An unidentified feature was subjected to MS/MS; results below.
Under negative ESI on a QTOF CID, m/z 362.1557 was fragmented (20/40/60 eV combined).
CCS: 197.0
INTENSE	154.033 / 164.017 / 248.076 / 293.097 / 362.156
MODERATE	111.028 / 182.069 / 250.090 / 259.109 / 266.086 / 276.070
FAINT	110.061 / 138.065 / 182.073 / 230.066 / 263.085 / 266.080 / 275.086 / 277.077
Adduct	[M-H]-
Precursor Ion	C18H24N3O3S-
Fragments	250.090 C13H16NO2S-, 164.017 C8H6NOS-, 154.033 C7H8NOS-, 111.028 C6H7S-
Formula	C18H25N3O3S
Groups	amide; thiophene
Smiles	Cc1cc(C(=O)NC(c2nc(C(C)C)no2)C2CCOCC2)c(C)s1
Name	2,5-dimethyl-N-[(oxan-4-yl)[3-(propan-2-yl)-1,2,4-oxadiazol-5-yl]methyl]thiophene-3-carboxamide
